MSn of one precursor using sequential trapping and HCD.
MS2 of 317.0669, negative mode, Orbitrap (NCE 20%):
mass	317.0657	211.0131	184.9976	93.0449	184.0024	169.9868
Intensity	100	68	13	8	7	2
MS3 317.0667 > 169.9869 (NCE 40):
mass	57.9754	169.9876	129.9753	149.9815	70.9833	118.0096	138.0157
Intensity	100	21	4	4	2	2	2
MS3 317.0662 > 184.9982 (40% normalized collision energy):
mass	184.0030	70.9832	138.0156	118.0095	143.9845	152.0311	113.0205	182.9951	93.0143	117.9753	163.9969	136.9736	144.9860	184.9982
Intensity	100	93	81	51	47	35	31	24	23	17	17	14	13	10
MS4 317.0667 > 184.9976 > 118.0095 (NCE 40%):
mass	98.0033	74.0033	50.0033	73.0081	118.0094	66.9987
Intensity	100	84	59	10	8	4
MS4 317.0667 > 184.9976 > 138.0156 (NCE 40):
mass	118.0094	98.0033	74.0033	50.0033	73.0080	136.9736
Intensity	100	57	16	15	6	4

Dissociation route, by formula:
C15H11F2N4S- -(C8H9N3)-> C7H2F2NS-
C15H11F2N4S- -(C8H8N2)-> C7H3F2N2S- -(HNS)-> C7H2F2N-
- Ion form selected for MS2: [M-H]-
- Deduce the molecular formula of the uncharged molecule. C15H12F2N4S
- Top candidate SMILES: Fc1cc(F)c2nc(NC3CN(c4ccccn4)C3)sc2c1
